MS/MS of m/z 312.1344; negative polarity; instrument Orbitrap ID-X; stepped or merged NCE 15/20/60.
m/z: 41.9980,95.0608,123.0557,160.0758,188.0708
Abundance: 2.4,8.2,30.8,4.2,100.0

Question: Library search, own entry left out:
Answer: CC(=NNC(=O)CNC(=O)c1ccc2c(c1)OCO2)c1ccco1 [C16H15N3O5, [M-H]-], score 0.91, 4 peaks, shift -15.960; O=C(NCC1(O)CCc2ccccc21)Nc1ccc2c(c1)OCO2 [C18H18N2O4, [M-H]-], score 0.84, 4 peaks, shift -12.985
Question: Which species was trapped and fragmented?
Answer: [M-H]-
Question: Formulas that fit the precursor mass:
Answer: C12H20ClN7O (-0.3 ppm), C13H23F3NO2P (-0.6 ppm), C15H21F2N3S (-2.4 ppm), C17H19N3O3 (-3.1 ppm); 17 CHNOPSFCl formulas within 5 ppm
Question: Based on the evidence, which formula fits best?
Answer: C17H19N3O3
Question: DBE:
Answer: 10
Question: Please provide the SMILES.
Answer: CC(=NNC(=O)CCC(=O)NCc1ccccc1)c1ccco1
